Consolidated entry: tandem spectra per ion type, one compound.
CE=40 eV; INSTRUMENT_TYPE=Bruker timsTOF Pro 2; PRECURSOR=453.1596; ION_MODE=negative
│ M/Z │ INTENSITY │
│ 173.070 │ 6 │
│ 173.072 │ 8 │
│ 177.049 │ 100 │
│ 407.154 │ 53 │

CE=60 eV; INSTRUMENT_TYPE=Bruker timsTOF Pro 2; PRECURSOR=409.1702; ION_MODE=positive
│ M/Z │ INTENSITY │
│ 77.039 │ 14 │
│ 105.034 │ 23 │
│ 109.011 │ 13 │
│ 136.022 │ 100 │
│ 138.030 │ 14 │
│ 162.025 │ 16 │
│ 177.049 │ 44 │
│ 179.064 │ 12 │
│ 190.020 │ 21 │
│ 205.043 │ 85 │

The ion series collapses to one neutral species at 408.1614 from 453.1596 as [M+HCOO]-; 408.1629 from 409.1702 as [M+H]+.
1. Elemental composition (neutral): C22H24N4O2S
2. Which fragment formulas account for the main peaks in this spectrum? from the [M+H]+ precursor, 205.043 C10H9N2OS+, 190.020 C9H6N2OS+, 177.049 C9H9N2S+, 162.025 C8H6N2S+, 105.034 C7H5O+
3. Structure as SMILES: Cc1nc(-c2cc(C(=O)NC3CCN(C(=O)c4ccccc4)CC3)n(C)c2)cs1
